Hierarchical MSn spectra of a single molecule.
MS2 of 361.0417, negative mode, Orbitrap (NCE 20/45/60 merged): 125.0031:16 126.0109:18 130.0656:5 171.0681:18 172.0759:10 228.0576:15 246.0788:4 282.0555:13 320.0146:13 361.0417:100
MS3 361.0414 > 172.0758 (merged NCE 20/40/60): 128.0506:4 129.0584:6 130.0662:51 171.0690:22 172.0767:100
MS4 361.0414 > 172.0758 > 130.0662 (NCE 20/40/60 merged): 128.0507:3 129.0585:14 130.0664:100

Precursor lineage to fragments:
C17H14ClN2O3S- -(C6H4ClNO2S)-> C11H10NO- -(C2H2O)-> C9H8N-
Q: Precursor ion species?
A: [M-H]-
Q: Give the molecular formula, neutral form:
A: C17H15ClN2O3S
Q: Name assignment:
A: N-(4-CHLOROPHENYL)-4-(3,5-DIMETHYL-1,2-OXAZOL-4-YL)BENZENE-1-SULFONAMIDE
Q: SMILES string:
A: Cc1noc(C)c1-c1ccc(S(=O)(=O)Nc2ccc(Cl)cc2)cc1
